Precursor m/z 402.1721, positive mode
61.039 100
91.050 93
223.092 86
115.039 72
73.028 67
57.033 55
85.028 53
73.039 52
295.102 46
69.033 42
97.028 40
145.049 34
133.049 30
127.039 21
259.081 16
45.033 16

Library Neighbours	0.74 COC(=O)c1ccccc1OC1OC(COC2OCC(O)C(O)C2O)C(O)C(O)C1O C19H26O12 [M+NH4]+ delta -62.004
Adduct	[M+NH4]+
Candidate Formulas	C13H24N2O11 (+0.7 ppm), C17H22ClF5N2 (-2.3 ppm), C17H22ClFN4O3 (+4.8 ppm); 59 CHNOPSFCl formulas within 5 ppm
Formula	C13H24N2O11
Fragments	223.092 C7H15N2O6+; 91.050 C2H7N2O2+; 61.039 CH5N2O+
Class	Organooxygen compounds
Np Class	Alkaloids > Pseudoalkaloids
Smiles	OC1C(OCC2OC(OCN=[N+](C)[O-])C(O)C(O)C2O)OCC(O)C1O
Name	Macrozamin
Main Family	Zamiaceae
Instrument	Orbitrap ID-X
Collision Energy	stepped or merged NCE 15/20/60
